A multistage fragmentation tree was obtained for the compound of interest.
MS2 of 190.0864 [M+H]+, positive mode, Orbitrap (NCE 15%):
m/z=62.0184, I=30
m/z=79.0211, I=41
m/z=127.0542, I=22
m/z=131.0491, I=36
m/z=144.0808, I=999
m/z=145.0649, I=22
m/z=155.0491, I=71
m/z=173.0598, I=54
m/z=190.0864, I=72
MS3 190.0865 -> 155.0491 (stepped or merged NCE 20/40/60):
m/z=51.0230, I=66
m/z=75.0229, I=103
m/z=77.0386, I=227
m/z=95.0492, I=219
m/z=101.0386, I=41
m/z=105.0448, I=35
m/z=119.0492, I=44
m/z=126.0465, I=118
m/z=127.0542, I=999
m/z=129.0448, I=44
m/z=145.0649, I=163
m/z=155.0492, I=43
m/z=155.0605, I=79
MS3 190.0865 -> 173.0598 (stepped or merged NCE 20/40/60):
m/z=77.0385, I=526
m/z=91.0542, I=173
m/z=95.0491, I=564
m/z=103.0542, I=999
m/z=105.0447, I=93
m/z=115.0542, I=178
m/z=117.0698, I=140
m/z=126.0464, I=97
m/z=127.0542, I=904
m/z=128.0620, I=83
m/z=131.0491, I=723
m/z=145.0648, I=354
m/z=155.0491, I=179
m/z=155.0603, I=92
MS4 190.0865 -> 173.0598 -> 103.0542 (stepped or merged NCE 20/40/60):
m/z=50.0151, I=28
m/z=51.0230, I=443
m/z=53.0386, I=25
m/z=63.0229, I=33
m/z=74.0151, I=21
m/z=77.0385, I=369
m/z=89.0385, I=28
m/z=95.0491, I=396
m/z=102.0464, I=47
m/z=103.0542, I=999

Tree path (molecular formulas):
C11H12NO2+ -(H5NO)-> C11H7O+
C11H12NO2+ -(H3N)-> C11H9O2+ -(C3H2O2)-> C8H7+
formula	C11H11NO2
smiles	C#Cc1ccc(CC(N)C(=O)O)cc1
